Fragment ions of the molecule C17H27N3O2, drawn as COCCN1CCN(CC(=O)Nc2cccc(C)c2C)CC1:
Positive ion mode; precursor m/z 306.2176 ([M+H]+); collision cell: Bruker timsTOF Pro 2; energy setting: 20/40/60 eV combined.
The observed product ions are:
[70.0652 9 = C4H8N+ / 82.0654 6 = C5H8N+ / 83.0607 6 = C4H7N2+ / 97.0766 18 = C5H9N2+ / 98.0843 67 = C5H10N2+ / 112.1002 3 = C6H12N2+ / 114.0920 14 = C6H12NO+ / 125.1078 5 = C7H13N2+ / 142.1106 11 = C7H14N2O+ / 157.1343 68 = C8H17N2O+ / 306.2189 100 = C17H28N3O2+]
